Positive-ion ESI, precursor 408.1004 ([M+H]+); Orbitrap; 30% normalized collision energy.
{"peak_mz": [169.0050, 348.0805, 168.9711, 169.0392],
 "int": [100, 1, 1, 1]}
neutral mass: 407.0936
candidate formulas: C20H19ClFNO5 (-1.1 ppm), C13H18F5N3O4S (-1.7 ppm), C25H9N7 (+2.9 ppm), C12H16F6N5O2P (-3.6 ppm), C17H13N9O2S (+4.5 ppm); 103 CHNOPSFCl formulas within 5 ppm
formula: C20H19ClFNO5
fragments: 169.0050 C8H6ClO2+
groups: ester; amide; methoxy; benzene ring; pyrrolidine; aryl fluoride; aryl chloride
smiles: O(C)c1ccc(Cl)cc1C(=O)N1CC(Oc2ccccc2F)CC1C(=O)OC
